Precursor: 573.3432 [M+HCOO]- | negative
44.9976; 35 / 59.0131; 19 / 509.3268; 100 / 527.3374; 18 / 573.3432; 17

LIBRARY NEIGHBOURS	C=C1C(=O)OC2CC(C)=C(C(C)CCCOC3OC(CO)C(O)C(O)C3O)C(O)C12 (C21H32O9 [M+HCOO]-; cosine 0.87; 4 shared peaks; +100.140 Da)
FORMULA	C32H48O6
DIAGNOSTIC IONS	59.0131 = acetate or sugar cross-ring ion
GROUPS	ester, ketone, alcohol, epoxide, steroid-type tetracycle
SMILES	O1C(C(CC(C)C2=C3CC(O)C4C5(C)CCC(=O)C(C)(C)C5CCC4(C)C3(C)CC2=O)OC(C)=O)C1(C)C
NAME	Alisol C monoacetate
INSTRUMENT	Orbitrap ID-X
COLLISION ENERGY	15% (normalized)
